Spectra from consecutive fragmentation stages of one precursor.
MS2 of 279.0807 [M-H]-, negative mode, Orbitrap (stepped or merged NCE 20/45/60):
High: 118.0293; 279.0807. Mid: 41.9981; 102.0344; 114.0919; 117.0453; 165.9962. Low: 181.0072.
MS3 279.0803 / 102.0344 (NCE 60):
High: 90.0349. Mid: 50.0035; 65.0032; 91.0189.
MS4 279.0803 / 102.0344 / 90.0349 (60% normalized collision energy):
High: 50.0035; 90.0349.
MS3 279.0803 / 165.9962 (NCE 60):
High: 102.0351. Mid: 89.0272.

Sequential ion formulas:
C13H15N2O3S-, minus C6H11NO3S gives C7H4N-, minus C gives C6H4N-
C13H15N2O3S-, minus C6H11NO gives C7H4NO2S-
Question: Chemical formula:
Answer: C13H16N2O3S
Question: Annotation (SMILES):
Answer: CC(C)CCC(=O)NS(=O)(=O)c1cccc(C#N)c1
